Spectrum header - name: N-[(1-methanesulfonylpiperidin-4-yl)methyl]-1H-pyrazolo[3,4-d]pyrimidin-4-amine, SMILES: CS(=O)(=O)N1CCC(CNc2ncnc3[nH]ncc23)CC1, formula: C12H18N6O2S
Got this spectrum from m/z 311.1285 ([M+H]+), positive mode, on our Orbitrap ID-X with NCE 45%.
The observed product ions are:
311.1287 14 C12H19N6O2S+
231.1355 3 C11H15N6+
189.1009 4 C9H11N5+
188.0930 2 C9H10N5+
176.0740 100 C7H14NO2S+
149.0695 5 C6H7N5+
148.0616 6 C6H6N5+
136.0617 40 C5H6N5+
122.0270 11 C3H8NO2S+
121.0508 2 C5H5N4+
108.0113 14 C2H6NO2S+
98.0963 39 C6H12N+
97.0885 10 C6H11N+
96.0807 18 C6H10N+
82.0650 2 C5H8N+
69.0698 18 C5H9+
